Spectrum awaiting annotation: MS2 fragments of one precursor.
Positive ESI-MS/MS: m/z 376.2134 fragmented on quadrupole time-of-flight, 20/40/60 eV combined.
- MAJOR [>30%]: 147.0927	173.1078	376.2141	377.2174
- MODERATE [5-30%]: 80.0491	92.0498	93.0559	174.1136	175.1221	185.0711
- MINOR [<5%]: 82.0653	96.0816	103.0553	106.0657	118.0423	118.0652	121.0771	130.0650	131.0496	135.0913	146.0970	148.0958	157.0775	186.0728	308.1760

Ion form [M+H]+; neutral M computed as 376.2134 - 1.0073 = 375.2061.
Taking C22H25N5O from the 44 candidates at 10 ppm (+0.6 ppm error, RDBE 13).
Main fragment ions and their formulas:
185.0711 C11H9N2O+, loss of C11H17N3
175.1221 C11H15N2+, loss of C11H11N3O
173.1078 C11H13N2+, loss of C11H13N3O
147.0927 C9H11N2+, loss of C13H15N3O
106.0657 C7H8N+, loss of C15H18N4O
92.0498 C6H6N+, loss of C16H20N4O
80.0491 C5H6N+, loss of C17H20N4O
The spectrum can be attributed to 4-[(1H-imidazol-1-yl)methyl]-N-{1-[(pyridin-4-yl)methyl]piperidin-4-yl}benzamide, C22H25N5O, N1(Cc2ccncc2)CCC(NC(=O)c2ccc(Cn3ccnc3)cc2)CC1.
